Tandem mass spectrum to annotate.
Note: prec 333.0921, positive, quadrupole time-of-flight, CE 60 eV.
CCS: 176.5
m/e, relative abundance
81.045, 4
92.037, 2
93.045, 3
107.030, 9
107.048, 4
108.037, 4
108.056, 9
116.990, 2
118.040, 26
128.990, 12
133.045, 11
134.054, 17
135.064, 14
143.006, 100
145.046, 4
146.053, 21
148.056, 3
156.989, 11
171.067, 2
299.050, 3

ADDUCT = [M+H]+
FORMULA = C16H14ClFN4O
SMILES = Fc1cc(C2OCCC2Nc2ncnc3[nH]ccc23)ccc1Cl
